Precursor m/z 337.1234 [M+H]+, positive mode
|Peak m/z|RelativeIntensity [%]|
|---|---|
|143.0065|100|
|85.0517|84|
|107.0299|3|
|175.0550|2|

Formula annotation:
C16H18ClFN4O
Peak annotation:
143.0065 C7H5ClF+; 107.0299 C7H4F+; 85.0517 C2H5N4+
Compound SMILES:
O=C(Cc1c(F)cccc1Cl)Nc1ncn(C2CCCCC2)n1
Which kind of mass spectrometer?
Bruker timsTOF Pro 2
Energy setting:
60 eV
Collision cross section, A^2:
180.5
